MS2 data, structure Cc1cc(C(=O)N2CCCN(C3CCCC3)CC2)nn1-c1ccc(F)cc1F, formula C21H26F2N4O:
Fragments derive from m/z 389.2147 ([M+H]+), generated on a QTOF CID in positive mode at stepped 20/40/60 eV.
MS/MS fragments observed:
- LARGE (>30%): 221.0533 [C11H7F2N2O+], 389.2164 [C21H27F2N4O+]
- MEDIUM (5-30%): 178.0346 [C9H4F2N2+], 220.0690 [C11H8F2N3+], 278.1108 [C14H14F2N3O+], 321.1532 [C16H19F2N4O+]
- SMALL (<5%): 152.0315, 239.0633 [C14H8FN2O+], 264.0953 [C13H12F2N3O+], 306.1435 [C16H18F2N3O+]
Collision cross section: 185.1
